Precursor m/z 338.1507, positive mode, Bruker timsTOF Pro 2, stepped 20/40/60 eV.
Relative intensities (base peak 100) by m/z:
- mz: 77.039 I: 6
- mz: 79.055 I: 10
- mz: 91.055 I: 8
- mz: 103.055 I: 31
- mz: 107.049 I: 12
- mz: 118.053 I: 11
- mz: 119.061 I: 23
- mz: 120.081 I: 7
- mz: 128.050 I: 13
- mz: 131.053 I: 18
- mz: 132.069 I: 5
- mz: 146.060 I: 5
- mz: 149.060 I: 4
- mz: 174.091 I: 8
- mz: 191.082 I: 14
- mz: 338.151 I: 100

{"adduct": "[M+H]+", "neutral_mass": "337.1426", "diagnostic_ions": "120.081 = phenylalanine immonium, 91.055 = benzyl/tropylium, 77.039 = phenyl", "formula": "C19H19N3O3", "smiles": "O=C(CCn1cnc2ccccc21)NC(Cc1ccccc1)C(=O)O"}
